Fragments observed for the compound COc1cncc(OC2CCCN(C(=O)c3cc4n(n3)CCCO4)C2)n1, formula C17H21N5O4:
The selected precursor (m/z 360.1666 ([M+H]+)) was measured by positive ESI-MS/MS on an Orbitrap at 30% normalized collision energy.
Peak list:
98.0964: 3 | 151.0502: 29 (C7H7N2O2+) | 169.0608: 46 | 180.0768: 8 (C8H10N3O2+) | 205.1196: 12 | 234.1236: 100 (C12H16N3O2+)
